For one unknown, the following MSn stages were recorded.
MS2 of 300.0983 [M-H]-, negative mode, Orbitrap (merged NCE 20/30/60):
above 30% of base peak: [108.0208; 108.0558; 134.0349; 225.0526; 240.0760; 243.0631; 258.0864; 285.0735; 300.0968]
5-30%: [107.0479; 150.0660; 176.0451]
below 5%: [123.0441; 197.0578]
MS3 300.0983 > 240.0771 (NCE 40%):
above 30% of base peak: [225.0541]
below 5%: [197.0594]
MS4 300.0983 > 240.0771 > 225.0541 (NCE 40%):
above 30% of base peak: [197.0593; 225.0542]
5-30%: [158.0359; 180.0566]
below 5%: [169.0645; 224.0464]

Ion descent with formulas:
C15H14N3O4- -(C2H4O2)-> C13H10N3O2- -(CH3)-> C12H7N3O2-
Formula: C15H15N3O4
Smiles: COc1ccc(Oc2ncccc2NC(C)=O)c(C(N)=O)c1
